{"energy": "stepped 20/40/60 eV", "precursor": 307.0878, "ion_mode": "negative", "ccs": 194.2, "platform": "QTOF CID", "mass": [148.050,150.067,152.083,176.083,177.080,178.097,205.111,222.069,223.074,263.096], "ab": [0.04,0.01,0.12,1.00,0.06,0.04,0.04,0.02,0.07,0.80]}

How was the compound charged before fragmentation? [M-H]-. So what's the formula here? C13H16N4O3S. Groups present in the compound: carboxylic acid; amide; pyrazole; thiazole. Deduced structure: CCn1nc(C)cc1C(=O)NCCc1nc(C(=O)O)cs1.
